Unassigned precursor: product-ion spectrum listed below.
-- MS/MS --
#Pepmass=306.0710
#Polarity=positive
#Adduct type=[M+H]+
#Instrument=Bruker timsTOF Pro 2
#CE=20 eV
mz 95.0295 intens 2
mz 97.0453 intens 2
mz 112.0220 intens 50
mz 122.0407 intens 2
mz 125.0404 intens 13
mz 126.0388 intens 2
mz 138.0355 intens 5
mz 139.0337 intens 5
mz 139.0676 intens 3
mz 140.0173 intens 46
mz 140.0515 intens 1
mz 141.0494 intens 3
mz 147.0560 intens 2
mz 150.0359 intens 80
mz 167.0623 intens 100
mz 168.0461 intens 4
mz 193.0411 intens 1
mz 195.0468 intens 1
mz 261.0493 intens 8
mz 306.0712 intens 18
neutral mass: 305.0634
precursor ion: C14H13FN3O2S+
formula: C14H12FN3O2S
groups: benzene ring, thiazole, aryl fluoride
smiles: Cc1nc(Cc2nc(COc3cccc(F)c3)no2)cs1
